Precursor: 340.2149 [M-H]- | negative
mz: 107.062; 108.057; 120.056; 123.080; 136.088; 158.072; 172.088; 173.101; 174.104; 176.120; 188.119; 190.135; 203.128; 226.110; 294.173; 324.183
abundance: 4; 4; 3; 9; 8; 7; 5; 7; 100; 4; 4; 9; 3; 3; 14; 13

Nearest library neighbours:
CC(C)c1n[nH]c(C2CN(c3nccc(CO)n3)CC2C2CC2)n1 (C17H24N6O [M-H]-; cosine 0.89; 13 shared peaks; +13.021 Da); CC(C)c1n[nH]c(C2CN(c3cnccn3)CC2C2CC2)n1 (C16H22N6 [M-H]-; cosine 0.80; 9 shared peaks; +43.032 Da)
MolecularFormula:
C19H27N5O
SMILES:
OCc1cc(C)nc(N2CC(c3nc(C(C)C)n[nH]3)C(C3CC3)C2)c1
MS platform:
Bruker timsTOF Pro 2
Collision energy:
60 eV
Collision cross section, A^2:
194.7
